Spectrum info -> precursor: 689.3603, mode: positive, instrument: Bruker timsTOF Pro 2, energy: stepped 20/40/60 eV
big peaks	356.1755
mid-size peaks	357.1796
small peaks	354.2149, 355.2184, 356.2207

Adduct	[2M+Na]+
Neutral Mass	333.1853
Formula	C18H24FN3O2
